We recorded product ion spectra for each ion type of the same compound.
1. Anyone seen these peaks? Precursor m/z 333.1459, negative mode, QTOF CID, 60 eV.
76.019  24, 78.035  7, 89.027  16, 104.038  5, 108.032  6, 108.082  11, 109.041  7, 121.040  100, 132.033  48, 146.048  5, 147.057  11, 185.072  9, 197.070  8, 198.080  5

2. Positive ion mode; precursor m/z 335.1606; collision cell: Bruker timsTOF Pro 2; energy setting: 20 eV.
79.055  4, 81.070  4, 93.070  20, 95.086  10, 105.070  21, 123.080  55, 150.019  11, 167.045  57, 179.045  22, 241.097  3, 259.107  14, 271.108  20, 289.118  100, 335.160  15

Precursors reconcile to 334.1532 from 333.1459 as [M-H]-; 334.1533 from 335.1606 as [M+H]+.
formula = C17H22N2O5
fragments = from the [M+H]+ precursor, 289.118 C15H17N2O4+; 179.045 C8H7N2O3+; 167.045 C7H7N2O3+; 123.080 C8H11O+; 105.070 C8H9+
smiles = C1COCCC12C(NC(=O)c1ccc(C(=O)O)cn1)CC2OCC
